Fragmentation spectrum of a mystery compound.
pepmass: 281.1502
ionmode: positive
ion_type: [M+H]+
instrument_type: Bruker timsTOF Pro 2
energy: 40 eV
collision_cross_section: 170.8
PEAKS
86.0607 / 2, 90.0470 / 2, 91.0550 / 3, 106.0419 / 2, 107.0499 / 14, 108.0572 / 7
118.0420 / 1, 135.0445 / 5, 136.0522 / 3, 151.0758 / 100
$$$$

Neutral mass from [M+H]+: 281.1502 - 1.0073 = 280.1429 Da.
Of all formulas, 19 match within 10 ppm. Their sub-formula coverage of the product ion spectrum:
C14H20N2O4 +2.2 ppm, 100%
C8H21N6O3P +5.9 ppm, 84%
C12H17FN6O -6.7 ppm, 23%
C14H21ClN4 -9.1 ppm, 95%
C14H20N2O4 (+2.2 ppm, RDBE 6) gives the best fit to the product ions.
Peak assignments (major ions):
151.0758 C9H11O2+, loss of C5H10N2O2
136.0522 C8H8O2+, loss of C6H13N2O2
135.0445 C8H7O2+, loss of C6H14N2O2
108.0572 C7H8O+, loss of C7H13N2O3
107.0499 C7H7O+, loss of C7H14N2O3; hydroxybenzyl
91.0550 C7H7+, loss of C7H14N2O4; benzyl/tropylium
We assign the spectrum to N-[(3,4-dimethoxyphenyl)methyl]-4-hydroxypyrrolidine-2-carboxamide, formula C14H20N2O4, SMILES C(NC(=O)C1CC(O)CN1)c1ccc(OC)c(OC)c1.
